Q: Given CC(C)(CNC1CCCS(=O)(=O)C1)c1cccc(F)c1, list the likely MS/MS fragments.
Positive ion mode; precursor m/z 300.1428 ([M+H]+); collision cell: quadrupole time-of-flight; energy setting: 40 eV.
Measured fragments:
109.0457 / 100 [C7H6F+], 133.0328 / 10 [C5H9O2S+], 123.0614 / 7 [C8H8F+], 150.0593 / 7 [C5H12NO2S+], 162.0591 / 3 [C6H12NO2S+], 83.0308 / 2, 103.0552 / 2
Ion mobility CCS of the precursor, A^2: 168.0
